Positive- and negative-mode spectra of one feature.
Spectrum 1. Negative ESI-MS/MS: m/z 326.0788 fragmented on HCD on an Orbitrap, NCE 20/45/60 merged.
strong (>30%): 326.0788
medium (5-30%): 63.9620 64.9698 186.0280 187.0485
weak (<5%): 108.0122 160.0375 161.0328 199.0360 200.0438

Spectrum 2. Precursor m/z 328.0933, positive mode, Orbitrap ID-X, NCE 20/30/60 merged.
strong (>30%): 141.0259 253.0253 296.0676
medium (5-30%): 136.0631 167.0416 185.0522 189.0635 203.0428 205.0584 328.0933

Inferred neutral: 327.0861 from 326.0788 as [M-H]-; 327.0860 from 328.0933 as [M+H]+
FORMULA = C11H16F3N3O3S
FRAGMENTS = from the [M-H]- precursor, 187.0485 C8H6F3N2-, 161.0328 C6H4F3N2-, 160.0375 C7H5F3N-, 64.9698 HO2S-, 63.9620 O2S-
SMILES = CCNS(=O)(=O)c1ccc(C(F)(F)F)nc1NCCOC
